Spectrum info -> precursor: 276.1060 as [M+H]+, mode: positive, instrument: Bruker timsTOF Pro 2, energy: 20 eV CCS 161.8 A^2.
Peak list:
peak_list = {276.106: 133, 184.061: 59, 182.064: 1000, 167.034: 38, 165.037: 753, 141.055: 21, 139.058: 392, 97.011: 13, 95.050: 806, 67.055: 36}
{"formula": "C15H17NO2S", "smiles": "c1(CCNC(=O)c2csc3c2CCCC3)ccco1"}
